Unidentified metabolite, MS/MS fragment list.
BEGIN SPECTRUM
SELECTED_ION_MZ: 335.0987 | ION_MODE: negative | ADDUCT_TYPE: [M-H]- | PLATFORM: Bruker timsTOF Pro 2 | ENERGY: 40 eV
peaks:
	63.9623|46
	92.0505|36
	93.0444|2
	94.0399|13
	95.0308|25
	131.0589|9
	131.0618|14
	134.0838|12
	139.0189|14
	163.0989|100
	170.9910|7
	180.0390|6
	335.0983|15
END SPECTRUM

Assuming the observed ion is [M-H]-, M is 335.0987 + 1.0073 = 336.1060 Da.
The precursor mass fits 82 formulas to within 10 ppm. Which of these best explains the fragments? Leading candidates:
C15H17FN4O2S +1.0 ppm, 100%
C12H18F2N4O3S -2.4 ppm, 93%
C13H22FN2O3PS -3.9 ppm, 93%
Looks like C15H17FN4O2S is the answer: fragments fit, +1.0 ppm, RDBE 9.
Here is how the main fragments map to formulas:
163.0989 C8H11N4-, loss of C7H5FO2S
134.0838 C8H10N2-, loss of C7H6FN2O2S
131.0618 C8H7N2-, loss of C7H9FN2O2S
95.0308 C6H4F-, loss of C9H12N4O2S
94.0399 C4H4N3-, loss of C11H12FNO2S
63.9623 O2S-, loss of C15H16FN4
It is 1-(3-fluorophenyl)-N-[6-(pyrrolidin-2-yl)pyridazin-3-yl]methanesulfonamide, C15H17FN4O2S; SMILES string O=S(=O)(Cc1cccc(F)c1)Nc1ccc(C2CCCN2)nn1.
